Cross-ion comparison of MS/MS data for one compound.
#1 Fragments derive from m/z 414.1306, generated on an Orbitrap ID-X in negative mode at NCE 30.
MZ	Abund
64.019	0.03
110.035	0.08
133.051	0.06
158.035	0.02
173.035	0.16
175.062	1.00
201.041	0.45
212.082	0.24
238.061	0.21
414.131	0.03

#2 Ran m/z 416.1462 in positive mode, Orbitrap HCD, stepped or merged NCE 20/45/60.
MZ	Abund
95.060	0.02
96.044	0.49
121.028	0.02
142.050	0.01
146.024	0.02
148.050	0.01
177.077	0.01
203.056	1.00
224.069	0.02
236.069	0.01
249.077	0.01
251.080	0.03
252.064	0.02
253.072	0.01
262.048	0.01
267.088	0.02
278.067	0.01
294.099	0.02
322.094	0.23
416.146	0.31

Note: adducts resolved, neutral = 415.1379 from 414.1306 as [M-H]-, 415.1389 from 416.1462 as [M+H]+.
{"formula": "C21H17N7O3", "fragments": "from the [M+H]+ precursor, 322.094 C16H12N5O3+; 203.056 C9H7N4O2+", "smiles": "Cc1c(C(=O)Nc2cccc(C(=O)Nc3ccncc3)c2)cnn1-c1ccc(=O)[nH]n1"}
